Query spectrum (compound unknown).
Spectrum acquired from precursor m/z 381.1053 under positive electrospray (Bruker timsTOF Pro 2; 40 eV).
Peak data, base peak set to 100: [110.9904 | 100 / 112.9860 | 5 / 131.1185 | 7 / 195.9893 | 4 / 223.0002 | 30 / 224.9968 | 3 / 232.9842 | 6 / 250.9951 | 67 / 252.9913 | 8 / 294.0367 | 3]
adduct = [M+H]+
formula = C16H20N4O3S2
smiles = C(CC)NC(=O)CN(C)C(=O)Cc1csc(NC(=O)c2cccs2)n1
name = N-[4-({methyl[(propylcarbamoyl)methyl]carbamoyl}methyl)-1,3-thiazol-2-yl]thiophene-2-carboxamide
